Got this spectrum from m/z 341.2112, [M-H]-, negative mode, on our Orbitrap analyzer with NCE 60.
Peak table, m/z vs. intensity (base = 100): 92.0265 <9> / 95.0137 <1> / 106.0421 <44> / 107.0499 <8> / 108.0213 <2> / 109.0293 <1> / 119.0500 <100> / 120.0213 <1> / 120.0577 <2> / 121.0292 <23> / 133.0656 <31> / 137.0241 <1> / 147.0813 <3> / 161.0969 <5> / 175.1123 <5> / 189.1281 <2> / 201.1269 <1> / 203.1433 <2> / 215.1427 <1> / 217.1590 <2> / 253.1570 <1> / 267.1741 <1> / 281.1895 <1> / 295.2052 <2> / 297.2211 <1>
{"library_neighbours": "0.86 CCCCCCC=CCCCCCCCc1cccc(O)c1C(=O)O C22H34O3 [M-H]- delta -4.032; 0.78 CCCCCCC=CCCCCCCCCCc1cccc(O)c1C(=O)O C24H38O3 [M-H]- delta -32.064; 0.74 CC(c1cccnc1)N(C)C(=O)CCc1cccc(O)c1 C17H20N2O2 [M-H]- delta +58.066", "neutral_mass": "342.2195", "candidate_formulas": "C20H32F2S (-2.3 ppm), C22H30O3 (-3.0 ppm), C10H28ClFN10 (+4.0 ppm); 13 CHNOPSFCl formulas within 5 ppm", "formula": "C22H30O3", "name": "2-Hydroxy-6-pentadeca-8,11,14-trienylbenzoic acid", "smiles": "C=CCC=CCC=CCCCCCCCc1cccc(O)c1C(=O)O", "main_family": "Anacardiaceae"}
